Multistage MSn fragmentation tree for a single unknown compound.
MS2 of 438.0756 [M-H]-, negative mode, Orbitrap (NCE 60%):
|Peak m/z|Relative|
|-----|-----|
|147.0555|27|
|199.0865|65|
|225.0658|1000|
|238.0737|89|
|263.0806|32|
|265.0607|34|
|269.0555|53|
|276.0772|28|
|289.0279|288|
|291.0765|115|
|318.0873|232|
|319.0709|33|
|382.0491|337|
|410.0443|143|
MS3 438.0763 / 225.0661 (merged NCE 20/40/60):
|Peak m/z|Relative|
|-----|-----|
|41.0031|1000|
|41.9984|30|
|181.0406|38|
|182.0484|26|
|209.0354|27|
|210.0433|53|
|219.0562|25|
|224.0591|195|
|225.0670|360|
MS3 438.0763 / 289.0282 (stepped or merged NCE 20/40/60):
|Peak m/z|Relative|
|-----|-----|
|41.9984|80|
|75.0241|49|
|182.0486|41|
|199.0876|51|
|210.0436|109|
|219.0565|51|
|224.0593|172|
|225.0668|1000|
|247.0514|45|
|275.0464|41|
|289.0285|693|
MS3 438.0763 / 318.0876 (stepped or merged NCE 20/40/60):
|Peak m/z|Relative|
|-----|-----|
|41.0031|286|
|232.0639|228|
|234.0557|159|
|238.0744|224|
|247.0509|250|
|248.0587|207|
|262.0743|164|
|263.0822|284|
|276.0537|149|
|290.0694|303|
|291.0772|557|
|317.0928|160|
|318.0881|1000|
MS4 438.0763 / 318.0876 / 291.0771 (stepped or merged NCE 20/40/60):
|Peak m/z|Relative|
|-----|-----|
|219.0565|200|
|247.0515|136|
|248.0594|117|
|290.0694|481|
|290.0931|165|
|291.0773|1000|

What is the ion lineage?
C21H16N3O6S-, minus C8H7NO4S gives C13H9N2O2-
C21H16N3O6S-, minus C8H7NO2 gives C13H9N2O4S-
FORMULA	C21H17N3O6S
SMILES	CN1C(=O)c2cc(S(=O)(=O)Nc3ccc4c(c3)OCCO4)ccc2Oc2cccnc21
